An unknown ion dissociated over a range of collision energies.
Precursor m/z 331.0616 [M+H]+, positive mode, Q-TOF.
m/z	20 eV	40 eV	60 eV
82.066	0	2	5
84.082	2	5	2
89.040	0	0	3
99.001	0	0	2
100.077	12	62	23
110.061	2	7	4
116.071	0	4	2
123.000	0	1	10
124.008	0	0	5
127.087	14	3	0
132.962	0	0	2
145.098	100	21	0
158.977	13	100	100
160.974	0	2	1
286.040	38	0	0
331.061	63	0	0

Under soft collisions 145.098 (C6H13N2O2+) leads; under hard collisions 158.977 (C7H5Cl2+) leads.
- Annotate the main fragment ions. 286.040 C13H14Cl2NO2+; 158.977 C7H5Cl2+; 145.098 C6H13N2O2+; 127.087 C6H11N2O+; 123.000 C7H4Cl+; 100.077 C5H10NO+
- Molecular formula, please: C14H16Cl2N2O3
- Molecular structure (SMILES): NC(=O)C1(O)CCCN(C(=O)Cc2ccc(Cl)cc2Cl)C1
